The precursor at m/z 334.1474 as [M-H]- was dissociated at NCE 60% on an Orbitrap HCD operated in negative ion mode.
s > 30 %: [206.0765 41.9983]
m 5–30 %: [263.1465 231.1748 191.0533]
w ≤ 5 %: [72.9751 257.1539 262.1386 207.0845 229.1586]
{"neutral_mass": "335.1555", "formula": "C18H25NO3S", "fragments": "263.1465 C16H23OS-; 206.0765 C12H14OS-; 41.9983 CNO-", "rdbe": "7", "class": "Phenylpropanes", "smiles": "CC(C)(C)c1cc(CC2SC(=O)NC2=O)cc(C(C)(C)C)c1O"}
